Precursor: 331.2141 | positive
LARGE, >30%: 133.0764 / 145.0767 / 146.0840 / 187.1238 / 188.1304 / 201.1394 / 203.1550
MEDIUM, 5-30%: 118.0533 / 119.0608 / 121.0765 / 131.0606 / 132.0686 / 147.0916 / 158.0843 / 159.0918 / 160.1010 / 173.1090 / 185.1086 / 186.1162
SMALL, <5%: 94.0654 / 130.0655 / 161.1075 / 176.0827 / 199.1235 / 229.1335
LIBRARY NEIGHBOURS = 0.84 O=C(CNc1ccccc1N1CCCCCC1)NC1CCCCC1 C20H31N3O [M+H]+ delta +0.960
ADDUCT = [M+H]+
CANDIDATE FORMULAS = C18H26N4O2 (+3.8 ppm), C15H30ClF3N2 (+5.6 ppm), C13H24F2N8 (-7.2 ppm); 19 CHNOPSFCl formulas within 10 ppm
FORMULA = C18H26N4O2
NAME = 2-(azepan-1-yl)-N-{[3-(1-methoxyethyl)-1,2,4-oxadiazol-5-yl]methyl}aniline
SMILES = N(Cc1nc(C(C)OC)no1)c1ccccc1N1CCCCCC1
INSTRUMENT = Bruker timsTOF Pro 2
COLLISION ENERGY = 40 eV
CCS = 174.3
